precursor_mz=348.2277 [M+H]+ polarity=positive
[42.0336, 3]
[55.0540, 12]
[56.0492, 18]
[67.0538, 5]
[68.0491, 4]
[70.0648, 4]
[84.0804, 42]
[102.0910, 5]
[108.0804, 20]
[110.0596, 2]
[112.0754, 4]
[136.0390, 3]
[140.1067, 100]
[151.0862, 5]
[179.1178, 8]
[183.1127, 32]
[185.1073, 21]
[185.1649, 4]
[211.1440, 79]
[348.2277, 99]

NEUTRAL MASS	347.2209
CANDIDATE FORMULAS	C19H29N3O3 (-1.3 ppm), C13H30N7O2P (+1.6 ppm), C14H29F4N3O2 (+2.4 ppm), C12H26FN9O2 (+3.1 ppm), C19H32ClF2N (+3.7 ppm); 10 CHNOPSFCl formulas within 5 ppm
FORMULA	C19H29N3O3
PRECURSOR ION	C19H30N3O3+
FRAGMENTS	211.1440 C11H19N2O2+, 185.1073 C12H13N2+, 183.1127 C9H15N2O2+, 140.1067 C8H14NO+, 84.0804 C5H10N+
SMILES	CCOc1ccccc1NC(=O)N1CCC(N2CCC(OC)C2)CC1
INSTRUMENT	Orbitrap ID-X
COLLISION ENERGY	merged NCE 20/30/60
